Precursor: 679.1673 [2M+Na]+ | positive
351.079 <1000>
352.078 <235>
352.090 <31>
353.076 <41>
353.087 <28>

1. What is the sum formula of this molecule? C17H16N2O3S
2. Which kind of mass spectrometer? Bruker timsTOF Pro 2
3. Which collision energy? 20 eV
4. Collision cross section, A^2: 272.0
